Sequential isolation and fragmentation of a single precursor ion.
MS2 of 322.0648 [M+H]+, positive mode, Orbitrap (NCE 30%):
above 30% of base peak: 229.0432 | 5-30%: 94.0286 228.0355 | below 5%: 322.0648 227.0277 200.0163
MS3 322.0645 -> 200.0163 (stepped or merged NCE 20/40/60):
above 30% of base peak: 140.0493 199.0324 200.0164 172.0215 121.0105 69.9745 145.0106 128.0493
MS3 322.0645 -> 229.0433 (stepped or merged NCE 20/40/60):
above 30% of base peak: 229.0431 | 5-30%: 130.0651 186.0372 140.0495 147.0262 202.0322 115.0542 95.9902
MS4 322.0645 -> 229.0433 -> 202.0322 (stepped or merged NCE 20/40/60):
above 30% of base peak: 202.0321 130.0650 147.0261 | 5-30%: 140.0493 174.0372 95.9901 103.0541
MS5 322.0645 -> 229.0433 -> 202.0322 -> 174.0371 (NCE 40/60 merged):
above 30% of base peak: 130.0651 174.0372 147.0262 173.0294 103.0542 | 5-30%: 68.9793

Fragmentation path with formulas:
C17H12N3O2S+ -(C5H3NO)-> C12H9N2OS+ -(CHN)-> C11H8NOS+ -(CO)-> C10H8NS+
What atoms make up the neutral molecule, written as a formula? C17H11N3O2S. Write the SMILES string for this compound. O=c1c2cc(-c3ccccc3)sc2ncn1N=Cc1ccco1.
